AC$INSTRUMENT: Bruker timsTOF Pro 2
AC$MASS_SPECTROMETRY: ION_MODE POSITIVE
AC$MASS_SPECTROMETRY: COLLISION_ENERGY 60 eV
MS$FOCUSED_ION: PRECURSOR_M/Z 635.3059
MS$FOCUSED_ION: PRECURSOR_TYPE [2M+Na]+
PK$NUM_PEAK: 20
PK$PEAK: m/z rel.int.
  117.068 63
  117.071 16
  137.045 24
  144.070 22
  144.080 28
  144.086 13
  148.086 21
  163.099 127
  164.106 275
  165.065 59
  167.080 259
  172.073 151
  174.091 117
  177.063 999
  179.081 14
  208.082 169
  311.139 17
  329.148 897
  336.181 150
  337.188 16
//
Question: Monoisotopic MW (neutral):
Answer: 306.1580
Question: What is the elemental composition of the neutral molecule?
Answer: C16H22N2O4
Question: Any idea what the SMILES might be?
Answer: COC1CC(C(N)=O)N(C(=O)COc2cc(C)ccc2C)C1
